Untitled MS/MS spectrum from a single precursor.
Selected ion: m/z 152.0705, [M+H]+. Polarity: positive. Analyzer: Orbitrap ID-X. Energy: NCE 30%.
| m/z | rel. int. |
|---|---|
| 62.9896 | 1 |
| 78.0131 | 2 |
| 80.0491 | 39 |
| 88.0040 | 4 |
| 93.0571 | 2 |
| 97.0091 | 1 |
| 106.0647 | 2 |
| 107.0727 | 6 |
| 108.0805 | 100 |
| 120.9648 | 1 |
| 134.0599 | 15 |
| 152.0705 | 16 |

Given [M+H]+, one obtains M = 152.0705 - 1.0073 = 151.0632 Da.
2 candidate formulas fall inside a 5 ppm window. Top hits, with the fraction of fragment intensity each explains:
C8H9NO2 -0.7 ppm, 95%
C3H10ClN5 +5.0 ppm, 0%
Second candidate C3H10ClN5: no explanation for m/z 108.0805. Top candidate C8H9NO2: C7H10N+.
Taking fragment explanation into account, C8H9NO2 ranks highest (-0.7 ppm; RDBE 5).
Fragment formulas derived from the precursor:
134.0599 C8H8NO+, loss of water (H2O)
108.0805 C7H10N+, loss of carbon dioxide (CO2)
107.0727 C7H9N+, loss of CHO2
80.0491 C5H6N+, loss of C3H4O2
Candidate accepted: c1c(C(=O)O)cn2c1CCC2, C8H9NO2.
